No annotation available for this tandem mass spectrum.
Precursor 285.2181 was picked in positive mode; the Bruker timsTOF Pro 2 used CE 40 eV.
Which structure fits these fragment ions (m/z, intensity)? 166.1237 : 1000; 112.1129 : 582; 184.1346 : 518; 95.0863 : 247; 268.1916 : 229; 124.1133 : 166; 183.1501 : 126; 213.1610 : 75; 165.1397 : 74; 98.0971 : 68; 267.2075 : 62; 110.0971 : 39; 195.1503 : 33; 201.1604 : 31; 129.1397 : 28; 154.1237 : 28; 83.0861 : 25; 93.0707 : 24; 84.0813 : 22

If [M+H]+ is correct, the neutral compound is 285.2181 - 1.0073 = 284.2108 Da.
Considering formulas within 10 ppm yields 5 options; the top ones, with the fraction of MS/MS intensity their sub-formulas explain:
C15H28N2O3 +2.9 ppm, 100%
C13H25FN6 -5.8 ppm, 42%
C8H25FN8O2 +8.4 ppm, 42%
C10H26F2N6O -9.8 ppm, 2%
Anyone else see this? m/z 166.1237 fits C10H16NO+ from C15H28N2O3 but nothing from C13H25FN6.
best_formula=C15H28N2O3 ppm_error=+2.9 rdbe=3
Product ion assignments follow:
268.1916 C15H26NO3+, loss of ammonia (H3N)
184.1346 C10H18NO2+, loss of C5H11NO
166.1237 C10H16NO+, loss of C5H13NO2
112.1129 C7H14N+, loss of C8H15NO3
95.0863 C7H11+, loss of C8H18N2O3
Suggested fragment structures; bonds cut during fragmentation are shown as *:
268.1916 *CC1C(C)CCCN1C(=O)CCOC1CCOCC1
184.1346 *CC1C(C)CCCN1C(=O)CCO*
166.1237 *CCC(=O)N1CCCC(C)C1C*
Compound: CC1CCCN(C(=O)CCOC2CCOCC2)C1CN; Formula: C15H28N2O3
